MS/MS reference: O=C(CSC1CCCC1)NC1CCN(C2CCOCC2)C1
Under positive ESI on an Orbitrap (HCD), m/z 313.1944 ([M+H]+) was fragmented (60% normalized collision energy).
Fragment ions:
strong (>30%): 67.054 [C5H7+] 70.065 [C4H8N+] 82.065 [C5H8N+]
medium (5-30%): 55.054 [C4H7+] 57.070 [C4H9+] 87.091 [C4H11N2+] 110.096 [C7H12N+] 161.074 [C6H13N2OS+]
